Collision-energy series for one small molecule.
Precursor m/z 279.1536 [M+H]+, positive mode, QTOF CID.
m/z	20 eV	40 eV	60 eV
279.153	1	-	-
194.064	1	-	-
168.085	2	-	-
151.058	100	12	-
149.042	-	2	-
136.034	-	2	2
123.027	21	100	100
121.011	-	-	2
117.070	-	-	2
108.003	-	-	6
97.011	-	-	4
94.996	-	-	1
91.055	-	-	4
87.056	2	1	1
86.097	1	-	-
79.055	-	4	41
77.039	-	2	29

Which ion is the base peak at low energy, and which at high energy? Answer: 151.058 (C9H11S+) and 123.027 (C7H7S+), respectively.
{"formula": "C15H22N2OS", "smiles": "C1CC1C(C)NC(=O)NCCSc1ccc(C)cc1"}
